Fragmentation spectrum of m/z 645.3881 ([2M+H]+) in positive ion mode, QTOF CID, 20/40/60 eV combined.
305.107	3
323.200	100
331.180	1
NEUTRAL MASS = 322.1906
FORMULA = C18H22N6
